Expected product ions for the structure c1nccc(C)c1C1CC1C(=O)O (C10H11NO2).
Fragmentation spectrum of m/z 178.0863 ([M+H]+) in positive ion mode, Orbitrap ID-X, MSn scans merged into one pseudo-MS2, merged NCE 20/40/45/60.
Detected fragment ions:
strong (>30%): 178.0864 [C10H12NO2+] 118.0651 [C8H8N+] 132.0808 [C9H10N+]
medium (5-30%): 117.0573 [C8H7N+] 91.0542 [C7H7+] 86.0035 89.0385 [C7H5+] 134.0964 [C9H12N+] 160.0756 [C10H10NO+] 90.0464 [C7H6+]
